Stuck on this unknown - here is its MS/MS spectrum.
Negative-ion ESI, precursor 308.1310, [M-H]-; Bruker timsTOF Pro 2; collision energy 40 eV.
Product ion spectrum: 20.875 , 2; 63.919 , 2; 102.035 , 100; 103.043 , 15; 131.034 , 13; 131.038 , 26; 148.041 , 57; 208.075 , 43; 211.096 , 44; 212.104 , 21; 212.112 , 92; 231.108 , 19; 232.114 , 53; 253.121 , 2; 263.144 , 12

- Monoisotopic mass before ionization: 309.1376
- Precursor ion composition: C16H19FNO4-
- Annotate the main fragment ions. 232.114 C14H15FNO-, 131.038 C8H5NO-, 102.035 C7H4N-
- How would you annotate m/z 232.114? C14H15FNO-
- The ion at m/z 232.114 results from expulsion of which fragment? C2H4O3
- Best-fit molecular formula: C16H20FNO4
- Rings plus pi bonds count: 7
- What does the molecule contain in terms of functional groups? carboxylic acid, amide, methoxy, benzene ring, aryl fluoride
- Structure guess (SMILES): COC1(C(=O)Nc2ccc(CC(=O)O)c(F)c2)CCCCC1
